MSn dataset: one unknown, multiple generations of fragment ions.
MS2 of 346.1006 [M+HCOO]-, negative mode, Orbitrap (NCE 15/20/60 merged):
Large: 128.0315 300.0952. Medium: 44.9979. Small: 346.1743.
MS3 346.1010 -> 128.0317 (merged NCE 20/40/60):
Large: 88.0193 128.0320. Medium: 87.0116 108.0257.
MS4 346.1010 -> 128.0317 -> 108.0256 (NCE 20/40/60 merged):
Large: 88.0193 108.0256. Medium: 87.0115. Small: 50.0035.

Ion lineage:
C17H14F2N3O3- -(C11H10N2O3)-> C6H4F2N- -(FH)-> C6H3FN-
formula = C16H13F2N3O
smiles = c1ccc2c(c1)c(NC(=O)Nc1ccc(F)c(F)c1)cn2C
